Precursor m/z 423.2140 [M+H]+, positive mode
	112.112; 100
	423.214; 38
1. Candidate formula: C22H26N6O3
2. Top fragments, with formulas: 112.112 C7H14N+
3. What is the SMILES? O=C(CN1CCCCCC1)Nc1ccc(NC(=O)Cn2nc3ccccn3c2=O)cc1
4. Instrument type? Orbitrap ID-X
5. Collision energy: 20% (normalized)
